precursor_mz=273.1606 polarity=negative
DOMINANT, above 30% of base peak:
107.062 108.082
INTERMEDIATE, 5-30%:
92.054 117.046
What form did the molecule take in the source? [M-H]-. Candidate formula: C16H22N2O2. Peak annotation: 117.046 C7H5N2-, 107.062 C6H7N2-. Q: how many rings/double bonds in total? 7. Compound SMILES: C1C2(CCC2)CCCC1(C(=O)O)n1cc(C2CC2)cn1. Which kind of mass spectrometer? Bruker timsTOF Pro 2. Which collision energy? 60 eV. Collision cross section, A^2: 171.7.
